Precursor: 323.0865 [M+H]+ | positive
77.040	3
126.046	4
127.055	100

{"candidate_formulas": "C8H21ClFN4O2PS (-1.0 ppm), C15H15FN2O3S (+1.5 ppm), C13H17F3N2S2 (+2.2 ppm), C7H20ClFN6OS2 (-6.3 ppm); 85 CHNOPSFCl formulas within 10 ppm", "formula": "C15H15FN2O3S", "fragments": "126.046 C10H6+", "smiles": "NC(=O)C1CC(F)CN1S(=O)(=O)c1cccc2ccccc12", "name": "(2S,4R)-4-fluoro-1-(naphthalene-1-sulfonyl)pyrrolidine-2-carboxamide", "instrument": "Bruker timsTOF Pro 2", "collision_energy": "60 eV", "ccs": "164.1"}
